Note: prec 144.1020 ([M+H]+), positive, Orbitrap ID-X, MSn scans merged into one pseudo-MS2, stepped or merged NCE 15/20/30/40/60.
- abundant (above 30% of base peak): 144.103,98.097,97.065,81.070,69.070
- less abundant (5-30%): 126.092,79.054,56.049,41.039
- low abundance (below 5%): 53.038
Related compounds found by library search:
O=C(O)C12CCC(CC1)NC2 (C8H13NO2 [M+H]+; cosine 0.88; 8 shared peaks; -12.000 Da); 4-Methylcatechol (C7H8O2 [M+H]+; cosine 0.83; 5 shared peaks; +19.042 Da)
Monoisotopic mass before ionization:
143.0946
Provide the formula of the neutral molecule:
C7H13NO2
Ion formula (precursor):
C7H14NO2+
Q: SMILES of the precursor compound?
C(N)C1(C(=O)O)CCCC1
